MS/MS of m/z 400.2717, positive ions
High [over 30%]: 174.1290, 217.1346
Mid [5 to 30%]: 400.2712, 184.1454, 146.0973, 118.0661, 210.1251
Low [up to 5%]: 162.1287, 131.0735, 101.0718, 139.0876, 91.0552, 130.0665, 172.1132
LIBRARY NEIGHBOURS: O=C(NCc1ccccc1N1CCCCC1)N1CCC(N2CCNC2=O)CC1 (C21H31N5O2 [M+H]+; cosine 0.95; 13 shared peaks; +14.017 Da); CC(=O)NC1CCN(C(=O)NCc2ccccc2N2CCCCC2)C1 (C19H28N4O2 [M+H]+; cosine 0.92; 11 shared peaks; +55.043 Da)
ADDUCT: [M+H]+
CANDIDATE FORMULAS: C22H33N5O2 (+2.5 ppm), C18H38FNO7 (+3.0 ppm), C17H34ClN9 (+4.6 ppm), C21H37NO6 (+5.8 ppm), C15H38FN7S2 (+7.5 ppm); 32 CHNOPSFCl formulas within 10 ppm
FORMULA: C22H33N5O2
FRAGMENTS: 217.1346 C13H17N2O+; 184.1454 C9H18N3O+; 174.1290 C12H16N+; 146.0973 C10H12N+; 118.0661 C8H8N+
SMILES: O=C(NCc1ccccc1N1CCCCC1)N1CCC(N2CCCNC2=O)CC1
INSTRUMENT: Bruker timsTOF Pro 2
COLLISION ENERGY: stepped 20/40/60 eV
CCS: 193.1
